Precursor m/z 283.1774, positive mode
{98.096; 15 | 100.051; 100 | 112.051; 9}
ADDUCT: [M+H]+
FORMULA: C13H22N4O3
SMILES: COC1CN(C(=O)CCn2ncn(C)c2=O)CCC1C
INSTRUMENT: Bruker timsTOF Pro 2
COLLISION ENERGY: 60 eV
